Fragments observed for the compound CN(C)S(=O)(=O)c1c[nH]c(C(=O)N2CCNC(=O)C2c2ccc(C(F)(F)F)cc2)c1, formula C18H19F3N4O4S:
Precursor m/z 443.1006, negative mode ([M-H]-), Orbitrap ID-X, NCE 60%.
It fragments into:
+++ (>30%): 41.9981 [CNO-],173.0384
++ (5-30%): 128.9885,172.0308
